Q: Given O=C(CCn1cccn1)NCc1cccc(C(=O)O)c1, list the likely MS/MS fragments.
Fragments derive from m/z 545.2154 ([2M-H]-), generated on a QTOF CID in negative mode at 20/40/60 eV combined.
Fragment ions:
272.1050:100 "C14H14N3O3-" | 204.0667:20 "C11H10NO3-" | 160.0769:6 "C10H10NO-" | 228.1148:6 "C13H14N3O-" | 67.0309:4 "C3H3N2-"
